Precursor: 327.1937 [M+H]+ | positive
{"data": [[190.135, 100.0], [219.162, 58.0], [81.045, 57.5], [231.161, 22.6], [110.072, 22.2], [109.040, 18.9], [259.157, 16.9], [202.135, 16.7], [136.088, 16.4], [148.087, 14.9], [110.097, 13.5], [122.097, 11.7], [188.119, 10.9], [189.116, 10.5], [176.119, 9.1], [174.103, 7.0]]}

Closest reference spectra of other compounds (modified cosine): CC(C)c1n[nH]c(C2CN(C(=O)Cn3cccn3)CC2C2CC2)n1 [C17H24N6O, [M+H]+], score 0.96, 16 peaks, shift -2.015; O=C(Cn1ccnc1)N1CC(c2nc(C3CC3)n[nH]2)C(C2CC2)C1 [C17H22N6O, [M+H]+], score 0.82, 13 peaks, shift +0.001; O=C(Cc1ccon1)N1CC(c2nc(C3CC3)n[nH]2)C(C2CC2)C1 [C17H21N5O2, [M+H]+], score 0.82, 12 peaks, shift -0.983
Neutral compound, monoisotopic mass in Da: 326.1855
Give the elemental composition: C17H22N6O
MS2 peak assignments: 259.157 C14H19N4O+; 231.161 C13H19N4+; 219.162 C12H19N4+; 202.135 C12H16N3+; 190.135 C11H16N3+; 110.072 C5H8N3+; 109.040 C5H5N2O+; 81.045 C4H5N2+
Anyone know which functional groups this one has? amide; pyrrolidine; pyrazole
What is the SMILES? O=C(Cn1cccn1)N1CC(c2nc(C3CC3)n[nH]2)C(C2CC2)C1
MS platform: Bruker timsTOF Pro 2
Collision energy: 40 eV
CCS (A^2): 174.8
